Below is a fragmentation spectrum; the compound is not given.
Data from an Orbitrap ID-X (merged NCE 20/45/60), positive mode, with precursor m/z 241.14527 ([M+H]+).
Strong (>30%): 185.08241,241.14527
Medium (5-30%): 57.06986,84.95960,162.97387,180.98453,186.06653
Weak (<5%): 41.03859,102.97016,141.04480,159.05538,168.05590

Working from [M+H]+: M = 241.14527 - 1.0073 = 240.1380 Da.
Filtering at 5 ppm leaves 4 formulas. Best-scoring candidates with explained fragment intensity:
C14H16N4 +2.1 ppm, 66%
C11H17FN4O -2.7 ppm, 6%
C10H21FO5 +2.9 ppm, 60%
Note: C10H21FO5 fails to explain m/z 168.05590, but C14H16N4 accounts for it as C10H6N3+.
The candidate C14H16N4 wins on explained fragment intensity; error +2.1 ppm, RDBE 9.
Annotated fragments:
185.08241 C10H9N4+, loss of butene (C4H8)
57.06986 C4H9+, loss of C10H8N4; butyl cation
It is Imiquimod, C14H16N4; SMILES string Nc1nc2ccccc2c2c1ncn2CC(C)C.
Which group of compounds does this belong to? Quinolines and derivatives / Imidazoquinolines
